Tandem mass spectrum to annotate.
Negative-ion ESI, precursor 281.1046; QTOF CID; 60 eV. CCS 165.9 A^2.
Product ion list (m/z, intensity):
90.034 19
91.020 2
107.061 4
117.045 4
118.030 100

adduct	[M-H]-
formula	C15H14N4O2
smiles	O=C(c1cc2ncccc2o1)N1CCCC1c1ncc[nH]1
